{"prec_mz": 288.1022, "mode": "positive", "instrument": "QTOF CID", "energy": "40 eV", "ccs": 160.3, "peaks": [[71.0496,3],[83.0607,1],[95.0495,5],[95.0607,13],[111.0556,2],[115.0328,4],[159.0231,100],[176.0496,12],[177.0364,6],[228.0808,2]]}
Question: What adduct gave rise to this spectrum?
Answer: [M+H]+
Question: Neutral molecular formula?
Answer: C11H17N3O4S
Question: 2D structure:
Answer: Cc1nc(S(=O)(=O)NC2(CC(=O)O)CCC2)cn1C
